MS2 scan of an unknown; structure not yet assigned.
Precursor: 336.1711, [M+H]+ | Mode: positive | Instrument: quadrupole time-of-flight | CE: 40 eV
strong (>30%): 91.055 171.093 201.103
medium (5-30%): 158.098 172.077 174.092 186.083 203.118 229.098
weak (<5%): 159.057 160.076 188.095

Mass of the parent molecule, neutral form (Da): 335.1634. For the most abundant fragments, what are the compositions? 229.098 C13H13N2O2+; 203.118 C12H15N2O+; 201.103 C12H13N2O+; 172.077 C11H10NO+; 171.093 C11H11N2+; 91.055 C7H7+. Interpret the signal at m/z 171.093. C11H11N2+. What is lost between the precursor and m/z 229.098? C7H9N. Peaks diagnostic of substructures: 91.055 = benzyl/tropylium. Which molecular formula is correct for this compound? C20H21N3O2. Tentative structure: CC(C)c1ccc2nc(CC(=O)NCc3ccccc3)[nH]c(=O)c2c1.
